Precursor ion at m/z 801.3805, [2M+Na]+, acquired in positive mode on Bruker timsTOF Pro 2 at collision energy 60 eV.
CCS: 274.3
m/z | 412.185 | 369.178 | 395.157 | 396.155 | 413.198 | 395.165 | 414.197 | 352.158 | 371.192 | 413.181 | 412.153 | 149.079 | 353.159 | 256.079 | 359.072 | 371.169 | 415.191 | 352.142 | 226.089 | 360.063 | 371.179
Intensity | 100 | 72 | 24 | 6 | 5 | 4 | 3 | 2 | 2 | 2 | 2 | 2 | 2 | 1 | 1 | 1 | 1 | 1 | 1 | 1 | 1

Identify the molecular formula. C20H27N3O5
Best-matching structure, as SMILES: NC(=O)NC(=O)C1CCC(NC(=O)c2cccc(OCC3CCCO3)c2)CC1
Name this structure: N-{4-[(carbamoylamino)carbonyl]cyclohexyl}-3-[(oxolan-2-yl)methoxy]benzamide
